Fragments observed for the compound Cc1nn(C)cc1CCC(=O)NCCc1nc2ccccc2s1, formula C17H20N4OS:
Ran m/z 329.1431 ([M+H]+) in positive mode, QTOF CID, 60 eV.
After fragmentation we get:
HIGH (>30%):
162.0378 [C9H8NS+] / 109.0765 [C6H9N2+] / 109.0111
MID (5-30%):
164.0341 / 150.0379 [C8H8NS+] / 136.0221 [C7H6NS+] / 68.0495 [C4H6N+]
LOW (<5%):
141.0217
